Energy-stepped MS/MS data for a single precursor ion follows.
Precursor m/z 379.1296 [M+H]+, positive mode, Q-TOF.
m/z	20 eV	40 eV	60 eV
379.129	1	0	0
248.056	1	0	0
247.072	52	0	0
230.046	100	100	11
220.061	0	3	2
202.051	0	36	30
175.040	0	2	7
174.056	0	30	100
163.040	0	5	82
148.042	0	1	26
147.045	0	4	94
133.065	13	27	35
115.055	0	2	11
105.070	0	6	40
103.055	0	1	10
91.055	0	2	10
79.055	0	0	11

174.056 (C10H8NO2+) becomes the base peak at high energy, while 230.046 (C12H8NO4+) holds that role at low energy.
1. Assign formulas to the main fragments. 247.072 C12H11N2O4+, 230.046 C12H8NO4+, 202.051 C11H8NO3+, 174.056 C10H8NO2+, 147.045 C9H7O2+, 133.065 C9H9O+, 115.055 C9H7+, 105.070 C8H9+
2. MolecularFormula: C21H18N2O5
3. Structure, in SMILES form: O=C(NC1c2ccccc2CC1O)c1ncoc1-c1ccc2c(c1)OCCO2
4. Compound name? 5-(2,3-dihydro-1,4-benzodioxin-6-yl)-N-[(1R,2S)-2-hydroxy-2,3-dihydro-1H-inden-1-yl]-1,3-oxazole-4-carboxamide
